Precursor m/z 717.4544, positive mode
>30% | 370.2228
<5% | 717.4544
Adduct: [2M+Na]+
Formula: C18H29N5O2
Instrument: Bruker timsTOF Pro 2
Collision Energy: 20/40/60 eV combined
Ccs: 261.9
